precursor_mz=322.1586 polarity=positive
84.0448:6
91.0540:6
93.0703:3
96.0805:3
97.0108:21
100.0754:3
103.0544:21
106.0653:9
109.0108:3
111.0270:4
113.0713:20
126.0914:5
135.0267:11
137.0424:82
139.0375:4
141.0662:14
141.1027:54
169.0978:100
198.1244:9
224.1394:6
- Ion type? [M+H]+
- Which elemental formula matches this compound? C16H23N3O2S
- Which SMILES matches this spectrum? CC1(C)NC(=O)N(CCCN2CCCC2c2ccsc2)C1=O
- MS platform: Bruker timsTOF Pro 2
- CE: 40 eV
- CCS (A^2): 171.7
